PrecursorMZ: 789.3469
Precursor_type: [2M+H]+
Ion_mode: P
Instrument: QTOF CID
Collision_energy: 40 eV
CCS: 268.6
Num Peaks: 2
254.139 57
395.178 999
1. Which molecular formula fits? C20H24F2N2O4
2. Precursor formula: C40H49F4N4O8+
3. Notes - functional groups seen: amide, lactam, benzene ring, aryl fluoride
4. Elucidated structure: O=C(C1CC(=O)N(c2c(F)cccc2F)C1)N1CCOCC2(CCOCC2)C1
